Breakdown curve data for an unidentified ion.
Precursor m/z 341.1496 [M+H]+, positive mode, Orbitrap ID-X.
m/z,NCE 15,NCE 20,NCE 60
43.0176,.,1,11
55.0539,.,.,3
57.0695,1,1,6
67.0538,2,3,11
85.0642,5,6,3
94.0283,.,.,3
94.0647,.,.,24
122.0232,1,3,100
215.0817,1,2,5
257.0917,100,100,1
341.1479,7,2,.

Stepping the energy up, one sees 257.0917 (C14H13N2O3+) lose its lead to 122.0232 (C6H4NO2+).
{"fragments": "257.0917 C14H13N2O3+, 122.0232 C6H4NO2+, 94.0647 C6H8N+, 67.0538 C5H7+, 43.0176 C2H3O+", "formula": "C19H20N2O4", "smiles": "C1COCCC1Oc1ccc(C(=O)Nc2cccc(C(C)=O)c2)cn1"}
